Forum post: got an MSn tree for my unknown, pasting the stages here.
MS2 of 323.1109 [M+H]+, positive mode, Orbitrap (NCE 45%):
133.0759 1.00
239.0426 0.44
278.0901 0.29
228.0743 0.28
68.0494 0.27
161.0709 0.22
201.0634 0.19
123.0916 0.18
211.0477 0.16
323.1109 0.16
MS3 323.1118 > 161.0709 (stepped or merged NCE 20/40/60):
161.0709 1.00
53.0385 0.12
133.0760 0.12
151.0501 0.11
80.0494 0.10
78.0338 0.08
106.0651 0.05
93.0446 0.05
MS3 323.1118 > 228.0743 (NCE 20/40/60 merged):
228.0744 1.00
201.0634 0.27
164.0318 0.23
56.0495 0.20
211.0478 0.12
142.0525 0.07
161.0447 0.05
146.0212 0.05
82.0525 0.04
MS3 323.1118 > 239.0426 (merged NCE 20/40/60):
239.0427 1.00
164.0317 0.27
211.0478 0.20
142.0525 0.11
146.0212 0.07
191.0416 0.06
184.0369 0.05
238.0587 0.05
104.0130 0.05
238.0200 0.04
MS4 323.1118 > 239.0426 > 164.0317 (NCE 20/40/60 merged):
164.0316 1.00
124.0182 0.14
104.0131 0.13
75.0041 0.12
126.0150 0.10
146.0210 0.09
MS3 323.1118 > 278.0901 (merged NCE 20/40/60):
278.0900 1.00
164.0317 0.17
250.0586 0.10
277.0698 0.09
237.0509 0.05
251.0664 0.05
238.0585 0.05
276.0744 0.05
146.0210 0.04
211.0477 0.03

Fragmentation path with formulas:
C15H14F3N4O+ -(C6H5F3N2)-> C9H9N2O+
C15H14F3N4O+ -(CH3NO)-> C14H11F3N3+
{"formula": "C15H13F3N4O", "smiles": "O=c1[nH]c(C2CC2)nc2c1CN(c1ccc(C(F)(F)F)cn1)C2"}
